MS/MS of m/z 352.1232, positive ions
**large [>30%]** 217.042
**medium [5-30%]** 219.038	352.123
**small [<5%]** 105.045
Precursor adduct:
[M+H]+
Provide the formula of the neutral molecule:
C18H17N5OS
Connectivity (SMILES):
c1(COc2c(C)cc(C)cc2C)nn2c(-c3ccncc3)nnc2s1
MS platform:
Bruker timsTOF Pro 2
CE:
20 eV
Collision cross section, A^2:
194.2
